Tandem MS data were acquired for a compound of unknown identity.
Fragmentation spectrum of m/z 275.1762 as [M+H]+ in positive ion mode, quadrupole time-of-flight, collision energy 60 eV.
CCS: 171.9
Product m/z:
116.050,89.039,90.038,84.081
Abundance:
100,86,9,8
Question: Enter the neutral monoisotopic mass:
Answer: 274.1681
Question: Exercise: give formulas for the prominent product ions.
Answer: 116.050 C8H6N+, 89.039 C7H5+, 84.081 C5H10N+
Question: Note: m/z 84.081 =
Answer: C5H10N+
Question: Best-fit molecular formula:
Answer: C16H22N2O2
Question: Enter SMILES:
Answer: COCC1CN(Cc2ccc(C#N)cc2)CC(C)(C)O1
